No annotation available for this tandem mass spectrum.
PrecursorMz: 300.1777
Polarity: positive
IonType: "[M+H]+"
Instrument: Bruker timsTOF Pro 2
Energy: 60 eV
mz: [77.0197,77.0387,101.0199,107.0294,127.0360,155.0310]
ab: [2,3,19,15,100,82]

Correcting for [M+H]+, the parent compound comes out at 300.1777 - 1.0073 = 299.1704 Da.
The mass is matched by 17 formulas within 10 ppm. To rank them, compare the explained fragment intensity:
C16H23F2NO2 +2.5 ppm, 100%
C11H21N7O3 -0.5 ppm, 92%
C10H25N3O7 +3.9 ppm, 83%
m/z 107.0294 fits C7H4F+ from C16H23F2NO2 but has no sub-formula in C11H21N7O3.
Formula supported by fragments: C16H23F2NO2, +2.5 ppm, RDBE 5.
Can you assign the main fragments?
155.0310 C8H5F2O+, loss of C8H19NO
127.0360 C7H5F2+, loss of C9H19NO2
107.0294 C7H4F+, loss of C9H20FNO2
77.0387 C6H5+, loss of C10H19F2NO2; phenyl
This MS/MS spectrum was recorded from CCC(CC)(CCO)CNC(=O)c1cc(C)c(F)cc1F, which has the formula C16H23F2NO2.
